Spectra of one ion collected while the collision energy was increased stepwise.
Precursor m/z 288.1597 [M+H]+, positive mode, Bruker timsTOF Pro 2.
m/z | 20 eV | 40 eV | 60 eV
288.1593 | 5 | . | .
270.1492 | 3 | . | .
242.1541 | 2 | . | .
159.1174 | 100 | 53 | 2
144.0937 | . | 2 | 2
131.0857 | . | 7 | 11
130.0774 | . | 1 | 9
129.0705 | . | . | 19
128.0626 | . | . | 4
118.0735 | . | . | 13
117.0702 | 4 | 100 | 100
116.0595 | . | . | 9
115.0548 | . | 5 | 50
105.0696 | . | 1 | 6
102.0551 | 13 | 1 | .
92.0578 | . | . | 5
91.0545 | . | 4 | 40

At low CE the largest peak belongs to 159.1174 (C12H15+); by high CE, 117.0702 (C9H9+) is largest.
Assign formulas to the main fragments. 159.1174 C12H15+, 131.0857 C10H11+, 129.0705 C10H9+, 117.0702 C9H9+, 115.0548 C9H7+, 102.0551 C4H8NO2+, 91.0545 C7H7+
What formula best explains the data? C17H21NO3
What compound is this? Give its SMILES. CC1(C)CCC(C(=O)NC2(C(=O)O)CC2)c2ccccc21
